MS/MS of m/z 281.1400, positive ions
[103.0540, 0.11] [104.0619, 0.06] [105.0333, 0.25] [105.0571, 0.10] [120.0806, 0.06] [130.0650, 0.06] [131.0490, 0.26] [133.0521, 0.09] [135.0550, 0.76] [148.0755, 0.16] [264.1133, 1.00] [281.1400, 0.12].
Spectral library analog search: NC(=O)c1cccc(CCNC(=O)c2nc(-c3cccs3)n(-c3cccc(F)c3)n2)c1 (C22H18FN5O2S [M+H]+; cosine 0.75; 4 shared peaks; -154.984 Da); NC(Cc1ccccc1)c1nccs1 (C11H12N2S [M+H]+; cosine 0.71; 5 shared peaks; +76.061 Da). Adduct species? [M+H]+. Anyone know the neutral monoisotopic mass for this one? 280.1324. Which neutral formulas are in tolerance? C16H16N4O (+1.1 ppm), C13H25FOS2 (-1.3 ppm), C8H17F5N4O (+1.7 ppm), C8H20N6O3S (+3.4 ppm); 9 CHNOPSFCl formulas within 5 ppm. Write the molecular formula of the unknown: C16H16N4O. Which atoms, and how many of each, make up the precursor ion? C16H17N4O+. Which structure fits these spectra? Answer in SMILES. CC(N)c1ccc(C(=O)Nc2ccnc3[nH]ccc23)cc1. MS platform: Orbitrap ID-X. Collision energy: NCE 20/30/60 merged.
